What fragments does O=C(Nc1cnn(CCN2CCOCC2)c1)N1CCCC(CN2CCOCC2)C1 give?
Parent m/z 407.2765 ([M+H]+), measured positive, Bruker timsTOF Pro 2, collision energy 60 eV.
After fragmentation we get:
mz,intensity
70.066,3
84.081,6
86.097,2
98.097,3
100.076,25
114.092,100
223.120,3
CCS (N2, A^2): 199.9
